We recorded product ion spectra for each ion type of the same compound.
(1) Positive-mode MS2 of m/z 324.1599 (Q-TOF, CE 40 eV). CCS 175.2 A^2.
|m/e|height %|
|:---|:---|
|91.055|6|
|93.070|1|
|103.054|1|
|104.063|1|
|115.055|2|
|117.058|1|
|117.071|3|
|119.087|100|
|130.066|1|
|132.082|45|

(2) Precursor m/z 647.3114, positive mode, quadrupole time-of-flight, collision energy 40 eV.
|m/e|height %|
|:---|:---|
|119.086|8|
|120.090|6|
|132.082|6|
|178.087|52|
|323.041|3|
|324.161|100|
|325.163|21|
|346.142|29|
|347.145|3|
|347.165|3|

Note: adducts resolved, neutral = 323.1526 from 324.1599 as [M+H]+; 323.1521 from 647.3114 as [2M+H]+.
{"formula": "C20H21NO3", "fragments": "from the [M+H]+ precursor, 132.082 C9H10N+, 119.087 C9H11+, 91.055 C7H7+", "smiles": "Cc1ccc(C)c(CC(=O)N2CCC(C(=O)O)c3ccccc32)c1"}
